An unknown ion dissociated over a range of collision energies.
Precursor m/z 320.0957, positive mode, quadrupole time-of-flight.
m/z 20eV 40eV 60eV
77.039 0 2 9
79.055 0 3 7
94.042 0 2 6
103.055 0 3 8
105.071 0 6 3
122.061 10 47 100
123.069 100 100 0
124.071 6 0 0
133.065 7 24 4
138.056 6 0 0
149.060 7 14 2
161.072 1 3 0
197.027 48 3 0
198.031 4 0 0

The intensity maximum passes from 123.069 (C7H9NO+) at low energy to 122.061 (C7H8NO+) at high energy.
adduct	[M+H]+
formula	C16H17NO4S
smiles	O=S(=O)(c1ccc2c(c1)CC(C)O2)N(C)c1cccc(O)c1
name	N-(3-hydroxyphenyl)-N,2-dimethyl-2,3-dihydro-1-benzofuran-5-sulfonamide
